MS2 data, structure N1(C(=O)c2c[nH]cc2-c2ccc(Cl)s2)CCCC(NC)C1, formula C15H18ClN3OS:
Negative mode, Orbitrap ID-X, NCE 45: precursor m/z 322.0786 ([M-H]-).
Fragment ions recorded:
mz,intensity,formula
286.101,40,C15H16N3OS-
237.090,23,
213.102,55,
203.028,38,C10H7N2OS-
201.012,20,C10H5N2OS-
174.001,33,C9H4NOS-
171.986,999,C9H2NOS-
143.991,50,C8H2NS-
116.980,51,
